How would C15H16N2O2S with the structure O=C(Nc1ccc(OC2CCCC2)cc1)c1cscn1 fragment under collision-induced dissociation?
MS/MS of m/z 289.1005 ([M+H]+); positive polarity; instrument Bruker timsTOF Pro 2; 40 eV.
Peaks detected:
major, > 30 %:
111.986 [C4H2NOS+]
moderate, 5–30 %:
203.028 [C10H7N2OS+], 83.991 [C3H2NS+]
minor, ≤ 5 %:
109.053 [C6H7NO+]
